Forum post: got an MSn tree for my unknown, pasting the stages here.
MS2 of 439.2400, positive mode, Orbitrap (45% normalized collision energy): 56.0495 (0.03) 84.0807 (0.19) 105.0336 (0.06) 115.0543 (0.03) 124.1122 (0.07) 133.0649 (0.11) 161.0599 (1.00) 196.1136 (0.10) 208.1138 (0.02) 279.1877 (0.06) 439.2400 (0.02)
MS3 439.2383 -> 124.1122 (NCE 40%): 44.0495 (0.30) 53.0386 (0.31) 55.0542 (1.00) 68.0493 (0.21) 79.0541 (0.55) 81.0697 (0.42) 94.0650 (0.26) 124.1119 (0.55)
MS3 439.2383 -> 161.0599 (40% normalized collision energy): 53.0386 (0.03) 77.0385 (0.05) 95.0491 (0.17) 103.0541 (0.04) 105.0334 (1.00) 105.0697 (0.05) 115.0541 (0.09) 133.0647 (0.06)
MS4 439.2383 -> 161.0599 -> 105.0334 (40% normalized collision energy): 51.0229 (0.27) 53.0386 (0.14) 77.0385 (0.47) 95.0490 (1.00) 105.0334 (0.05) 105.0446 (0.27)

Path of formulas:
C26H32FN2O3+ -(C18H18FNO3)-> C8H14N+
C26H32FN2O3+ -(C16H23FN2O)-> C10H9O2+ -(C3H4O)-> C7H5O+
{"adduct": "[M+H]+", "formula": "C26H31FN2O3", "smiles": "O=C(CCC(=O)N1CCC(N2CCC(Oc3ccccc3F)CC2)CC1)c1ccccc1"}
